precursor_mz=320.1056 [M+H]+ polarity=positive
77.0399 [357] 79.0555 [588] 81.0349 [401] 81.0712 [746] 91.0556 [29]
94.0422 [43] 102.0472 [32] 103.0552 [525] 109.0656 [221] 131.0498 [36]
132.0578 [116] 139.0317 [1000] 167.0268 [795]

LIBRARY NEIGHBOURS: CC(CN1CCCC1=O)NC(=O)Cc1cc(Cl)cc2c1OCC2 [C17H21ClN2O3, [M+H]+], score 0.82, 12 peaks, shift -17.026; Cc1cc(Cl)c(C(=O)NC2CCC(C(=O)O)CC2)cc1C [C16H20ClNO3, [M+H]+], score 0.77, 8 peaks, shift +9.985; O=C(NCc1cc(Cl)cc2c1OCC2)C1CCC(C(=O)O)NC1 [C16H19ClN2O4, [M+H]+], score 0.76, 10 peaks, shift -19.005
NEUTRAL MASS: 319.0975
CANDIDATE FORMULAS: C17H18ClNO3 (+2.5 ppm), C15H20ClF2NS (+3.2 ppm), C12H16ClF2N5O (-8.8 ppm); 58 CHNOPSFCl formulas within 10 ppm
FORMULA: C17H18ClNO3
SMILES: o1cccc1CC(C)NC(=O)Cc1cc(Cl)cc2c1OCC2
INSTRUMENT: Bruker timsTOF Pro 2
COLLISION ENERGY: 60 eV
CCS: 173.2
